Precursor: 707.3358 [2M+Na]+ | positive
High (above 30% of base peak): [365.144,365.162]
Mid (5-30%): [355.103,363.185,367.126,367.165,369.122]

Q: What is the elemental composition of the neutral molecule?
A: C15H26N4O3S
Q: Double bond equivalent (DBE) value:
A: 5
Q: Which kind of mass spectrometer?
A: Bruker timsTOF Pro 2
Q: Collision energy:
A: 20 eV
Q: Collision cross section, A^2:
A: 256.0
